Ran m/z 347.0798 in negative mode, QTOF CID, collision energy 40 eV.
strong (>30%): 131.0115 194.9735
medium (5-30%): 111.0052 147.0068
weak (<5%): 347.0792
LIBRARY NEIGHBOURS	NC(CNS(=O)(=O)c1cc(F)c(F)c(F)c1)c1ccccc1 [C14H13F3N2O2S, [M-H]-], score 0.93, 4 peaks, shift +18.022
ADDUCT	[M-H]-
FORMULA	C13H15F3N4O2S
FRAGMENTS	194.9735 C6H2F3O2S-; 131.0115 C6H2F3-; 111.0052 C6HF2-
GROUPS	sulfonamide; benzene ring; aryl fluoride
SMILES	c1(C(C)C)nnc(CNS(=O)(=O)c2cc(F)c(F)c(F)c2)n1C
NAME	3,4,5-trifluoro-N-{[4-methyl-5-(propan-2-yl)-4H-1,2,4-triazol-3-yl]methyl}benzene-1-sulfonamide
